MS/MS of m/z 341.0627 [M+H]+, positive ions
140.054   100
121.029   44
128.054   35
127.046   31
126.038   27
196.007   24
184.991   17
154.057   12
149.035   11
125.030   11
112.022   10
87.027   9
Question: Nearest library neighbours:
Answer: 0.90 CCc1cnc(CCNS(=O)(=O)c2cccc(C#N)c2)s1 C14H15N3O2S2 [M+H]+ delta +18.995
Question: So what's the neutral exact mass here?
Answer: 340.0551
Question: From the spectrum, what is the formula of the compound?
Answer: C14H16N2O4S2
Question: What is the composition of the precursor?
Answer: C14H17N2O4S2+
Question: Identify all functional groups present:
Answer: carboxylic acid; sulfonamide; benzene ring; thiazole
Question: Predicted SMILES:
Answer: CCc1cnc(CCNS(=O)(=O)c2cccc(C(=O)O)c2)s1
Question: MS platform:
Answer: Bruker timsTOF Pro 2
Question: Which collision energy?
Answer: 40 eV
Question: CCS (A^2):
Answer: 177.9
